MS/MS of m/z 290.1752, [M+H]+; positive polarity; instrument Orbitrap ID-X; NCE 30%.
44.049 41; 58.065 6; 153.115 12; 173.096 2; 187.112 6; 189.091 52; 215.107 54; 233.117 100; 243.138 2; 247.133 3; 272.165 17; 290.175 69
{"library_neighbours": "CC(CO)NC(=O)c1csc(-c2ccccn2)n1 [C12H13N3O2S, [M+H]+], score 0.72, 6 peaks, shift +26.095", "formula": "C17H23NO3", "class": "Alkaloids and derivatives / Amaryllidaceae alkaloids", "np_class": "Alkaloids > Tyrosine alkaloids", "groups": "alcohol; methoxy; tertiary amine; benzene ring", "name": "Lycoramine", "smiles": "COc1ccc2c3c1OC1CC(O)CCC31CCN(C)C2", "main_family": "Amaryllidaceae"}
